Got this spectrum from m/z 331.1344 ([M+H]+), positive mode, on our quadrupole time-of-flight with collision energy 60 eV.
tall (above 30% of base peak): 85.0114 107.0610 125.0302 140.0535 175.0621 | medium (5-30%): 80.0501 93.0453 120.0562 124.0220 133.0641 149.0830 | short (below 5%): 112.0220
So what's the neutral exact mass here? 330.1263
Anyone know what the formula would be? C15H18N6OS
What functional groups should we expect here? amide, thiazole, pyrimidine
Resolved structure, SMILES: CCc1nc(CCNC(=O)c2nc3nc(C)cc(C)n3n2)cs1
